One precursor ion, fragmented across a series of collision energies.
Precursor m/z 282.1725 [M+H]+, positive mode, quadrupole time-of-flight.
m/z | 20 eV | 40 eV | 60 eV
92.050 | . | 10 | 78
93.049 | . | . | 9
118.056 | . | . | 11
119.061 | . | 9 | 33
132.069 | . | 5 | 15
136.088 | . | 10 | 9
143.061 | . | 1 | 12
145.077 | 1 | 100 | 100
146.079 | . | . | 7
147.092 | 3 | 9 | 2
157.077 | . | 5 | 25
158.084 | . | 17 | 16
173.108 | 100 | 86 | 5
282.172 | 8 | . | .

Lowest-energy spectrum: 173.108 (C11H13N2+) on top. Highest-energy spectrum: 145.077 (C9H9N2+) on top.
Q: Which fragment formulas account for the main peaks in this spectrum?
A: 173.108 C11H13N2+, 158.084 C10H10N2+, 157.077 C10H9N2+, 145.077 C9H9N2+, 143.061 C9H7N2+, 132.069 C8H8N2+, 119.061 C7H7N2+
Q: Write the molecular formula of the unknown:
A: C16H19N5
Q: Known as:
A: N-[1-(1-ethyl-1H-1,3-benzodiazol-2-yl)ethyl]-5-methylpyrimidin-2-amine
Q: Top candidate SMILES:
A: CCn1c(C(C)Nc2ncc(C)cn2)nc2ccccc21
